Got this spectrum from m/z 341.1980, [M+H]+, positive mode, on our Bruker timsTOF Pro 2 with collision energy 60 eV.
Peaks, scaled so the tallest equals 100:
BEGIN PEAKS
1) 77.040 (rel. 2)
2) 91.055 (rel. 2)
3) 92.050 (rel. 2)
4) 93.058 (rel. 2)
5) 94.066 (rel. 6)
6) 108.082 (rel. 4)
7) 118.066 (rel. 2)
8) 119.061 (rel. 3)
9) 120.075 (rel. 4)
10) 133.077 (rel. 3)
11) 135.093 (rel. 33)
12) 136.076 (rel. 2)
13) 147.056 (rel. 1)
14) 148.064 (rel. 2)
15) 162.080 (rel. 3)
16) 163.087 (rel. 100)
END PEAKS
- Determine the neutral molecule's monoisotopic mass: 340.1899
- Write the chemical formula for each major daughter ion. 163.087 C9H11N2O+; 135.093 C8H11N2+; 94.066 C6H8N+
- Composition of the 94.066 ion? C6H8N+
- Product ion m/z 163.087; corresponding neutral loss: C10H14N2O
- Which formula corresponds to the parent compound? C19H24N4O2
- Which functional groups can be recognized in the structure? phenol, aniline nitrogen, urea, benzene ring, pyridine, piperazine
- Annotation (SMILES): C1CN(C(=O)Nc2c(C)cc(C)nc2C)CCN1c1ccccc1O
- Name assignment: 4-(2-hydroxyphenyl)-N-(2,4,6-trimethylpyridin-3-yl)piperazine-1-carboxamide
